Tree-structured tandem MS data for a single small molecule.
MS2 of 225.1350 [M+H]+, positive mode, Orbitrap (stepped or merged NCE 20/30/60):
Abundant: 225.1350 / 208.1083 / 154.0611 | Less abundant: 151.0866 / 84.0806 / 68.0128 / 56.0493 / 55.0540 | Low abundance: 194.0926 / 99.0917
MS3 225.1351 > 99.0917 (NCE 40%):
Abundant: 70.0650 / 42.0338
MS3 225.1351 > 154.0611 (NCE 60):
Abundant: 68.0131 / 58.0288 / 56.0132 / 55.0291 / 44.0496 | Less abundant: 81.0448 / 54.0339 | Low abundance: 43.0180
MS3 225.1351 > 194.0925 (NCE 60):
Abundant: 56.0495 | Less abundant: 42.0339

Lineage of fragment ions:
C10H17N4O2+ -(C5H6N2O2)-> C5H11N2+
C10H17N4O2+ -(C4H9N)-> C6H8N3O2+
C10H17N4O2+ -(CH5N)-> C9H12N3O2+
1. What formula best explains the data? C10H16N4O2
2. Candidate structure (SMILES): Cn1c(=O)cc(N2CCC(N)CC2)[nH]c1=O
